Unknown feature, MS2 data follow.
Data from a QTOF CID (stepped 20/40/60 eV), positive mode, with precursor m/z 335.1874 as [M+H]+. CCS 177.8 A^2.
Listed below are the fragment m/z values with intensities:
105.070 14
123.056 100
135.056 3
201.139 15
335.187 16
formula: C20H22N4O
smiles: Cc1cccc(CN(Cc2ccccn2)C(=O)c2cnn(C)c2C)c1
